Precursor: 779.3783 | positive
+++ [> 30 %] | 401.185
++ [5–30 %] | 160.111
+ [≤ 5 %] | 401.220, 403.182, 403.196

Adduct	[2M+Na]+
Formula	C23H26N2O3
Rdbe	12
Smiles	COCc1c(C(=O)N(C)Cc2ccccc2N2CCCC2)oc2ccccc12
Instrument	Bruker timsTOF Pro 2
Collision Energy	20/40/60 eV combined
Ccs	279.2
